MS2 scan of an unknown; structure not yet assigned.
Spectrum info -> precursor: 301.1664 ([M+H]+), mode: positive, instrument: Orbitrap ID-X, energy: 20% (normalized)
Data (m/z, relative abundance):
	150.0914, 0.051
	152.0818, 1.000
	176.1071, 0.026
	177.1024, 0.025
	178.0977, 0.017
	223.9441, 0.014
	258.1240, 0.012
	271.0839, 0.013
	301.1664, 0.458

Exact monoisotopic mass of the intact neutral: 300.1586. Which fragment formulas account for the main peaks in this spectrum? 152.0818 C7H10N3O+; 150.0914 C9H12NO+. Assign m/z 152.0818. C7H10N3O+. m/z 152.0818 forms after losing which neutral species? C9H11NO. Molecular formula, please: C16H20N4O2. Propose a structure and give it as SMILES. C1CN(c2nccn(C)c2=O)CCN1c1ccccc1OC.
